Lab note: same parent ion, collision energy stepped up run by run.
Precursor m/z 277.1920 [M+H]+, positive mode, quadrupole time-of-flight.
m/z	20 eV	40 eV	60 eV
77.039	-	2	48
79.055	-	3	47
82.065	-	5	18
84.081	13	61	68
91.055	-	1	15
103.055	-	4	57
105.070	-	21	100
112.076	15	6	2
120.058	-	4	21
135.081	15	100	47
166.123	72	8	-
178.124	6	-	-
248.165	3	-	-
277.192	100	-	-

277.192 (C16H25N2O2+) is most intense at low collision energy but is overtaken by 105.070 (C8H9+) at high collision energy.
formula	C16H24N2O2
smiles	c1ccc(OC)c(CCN(C)C(=O)C2(C)CCNC2)c1
